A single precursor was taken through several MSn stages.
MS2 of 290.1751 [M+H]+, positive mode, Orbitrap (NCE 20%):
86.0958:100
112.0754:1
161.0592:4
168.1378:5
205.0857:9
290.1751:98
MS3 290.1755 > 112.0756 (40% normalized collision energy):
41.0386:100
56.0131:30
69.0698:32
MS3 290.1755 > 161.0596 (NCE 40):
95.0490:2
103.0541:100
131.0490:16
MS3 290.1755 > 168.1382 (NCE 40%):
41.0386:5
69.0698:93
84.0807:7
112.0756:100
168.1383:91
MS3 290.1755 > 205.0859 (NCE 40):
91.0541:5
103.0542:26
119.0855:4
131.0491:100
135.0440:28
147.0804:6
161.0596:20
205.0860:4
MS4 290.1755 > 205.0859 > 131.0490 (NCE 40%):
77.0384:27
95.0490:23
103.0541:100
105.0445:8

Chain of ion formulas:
C17H24NO3+ -(C11H14O2)-> C6H10NO+
C17H24NO3+ -(C7H15NO)-> C10H9O2+
C17H24NO3+ -(C7H6O2)-> C10H18NO+
C17H24NO3+ -(C5H11N)-> C12H13O3+ -(C3H6O2)-> C9H7O+
FORMULA	C17H23NO3
CLASS	Benzodioxoles
NP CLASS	Alkaloids / Lysine alkaloids
NAME	Tetrahydropiperine
SMILES	O=C(CCCCc1ccc2c(c1)OCO2)N1CCCCC1
